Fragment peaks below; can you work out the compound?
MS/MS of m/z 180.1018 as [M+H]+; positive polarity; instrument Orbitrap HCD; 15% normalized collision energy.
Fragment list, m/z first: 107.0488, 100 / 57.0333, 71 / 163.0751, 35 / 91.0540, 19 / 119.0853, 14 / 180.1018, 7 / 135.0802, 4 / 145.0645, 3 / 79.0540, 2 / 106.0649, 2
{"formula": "C10H13NO2", "groups": "carboxylic acid, primary amine, benzene ring", "smiles": "CC(C(=O)O)C(N)c1ccccc1"}
